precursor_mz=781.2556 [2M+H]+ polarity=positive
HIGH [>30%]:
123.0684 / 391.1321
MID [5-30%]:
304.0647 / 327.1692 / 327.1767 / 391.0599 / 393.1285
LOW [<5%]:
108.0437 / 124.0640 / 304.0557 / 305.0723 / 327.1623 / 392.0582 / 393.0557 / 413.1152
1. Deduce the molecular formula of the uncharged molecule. C19H22N2O5S
2. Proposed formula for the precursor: C38H45N4O10S2+
3. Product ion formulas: 391.1321 C19H23N2O5S+; 304.0647 C15H14NO4S+
4. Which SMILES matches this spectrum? COc1ccc(NS(=O)(=O)c2cc(C(=O)N3CCOCC3)ccc2C)cc1
5. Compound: N-(4-methoxyphenyl)-2-methyl-5-(morpholine-4-carbonyl)benzene-1-sulfonamide
6. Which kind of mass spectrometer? Bruker timsTOF Pro 2
7. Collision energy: 40 eV
8. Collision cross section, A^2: 259.7
